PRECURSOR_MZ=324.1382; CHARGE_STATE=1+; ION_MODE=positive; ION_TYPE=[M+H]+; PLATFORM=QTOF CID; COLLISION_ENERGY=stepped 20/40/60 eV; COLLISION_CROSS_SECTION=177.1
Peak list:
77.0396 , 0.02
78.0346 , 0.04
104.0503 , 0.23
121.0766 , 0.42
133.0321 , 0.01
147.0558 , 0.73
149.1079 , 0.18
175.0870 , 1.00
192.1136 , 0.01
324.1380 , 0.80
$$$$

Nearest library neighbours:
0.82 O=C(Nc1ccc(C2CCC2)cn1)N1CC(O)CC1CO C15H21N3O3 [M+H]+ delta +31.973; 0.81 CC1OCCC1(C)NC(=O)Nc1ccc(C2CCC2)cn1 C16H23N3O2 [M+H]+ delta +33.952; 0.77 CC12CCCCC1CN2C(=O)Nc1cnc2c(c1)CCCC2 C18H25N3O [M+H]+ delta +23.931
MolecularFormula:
C15H21N3O3S
Peak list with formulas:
175.0870 C10H11N2O+, 149.1079 C9H13N2+, 147.0558 C8H7N2O+, 121.0766 C7H9N2+, 104.0503 C7H6N+, 78.0346 C5H4N+
Rings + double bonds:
7
Predicted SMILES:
CC1(NC(=O)Nc2ccc(C3CCC3)cn2)CCS(=O)(=O)C1
Name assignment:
1-(5-cyclobutylpyridin-2-yl)-3-(3-methyl-1,1-dioxo-1lambda6-thiolan-3-yl)urea
